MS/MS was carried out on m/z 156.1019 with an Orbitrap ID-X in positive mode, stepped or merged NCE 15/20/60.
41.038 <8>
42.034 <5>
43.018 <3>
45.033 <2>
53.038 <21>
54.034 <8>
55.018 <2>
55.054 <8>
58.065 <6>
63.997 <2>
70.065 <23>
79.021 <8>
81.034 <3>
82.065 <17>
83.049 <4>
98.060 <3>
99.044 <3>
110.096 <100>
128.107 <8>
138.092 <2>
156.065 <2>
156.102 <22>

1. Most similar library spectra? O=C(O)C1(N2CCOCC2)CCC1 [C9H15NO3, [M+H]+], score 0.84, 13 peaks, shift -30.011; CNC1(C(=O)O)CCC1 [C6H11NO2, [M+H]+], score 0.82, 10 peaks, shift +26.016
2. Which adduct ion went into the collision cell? [M+H]+
3. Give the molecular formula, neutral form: C8H13NO2
4. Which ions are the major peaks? 110.096 C7H12N+; 82.065 C5H8N+; 70.065 C4H8N+; 55.054 C4H7+; 53.038 C4H5+
5. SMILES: N(C1CC1)C1(C(=O)O)CCC1
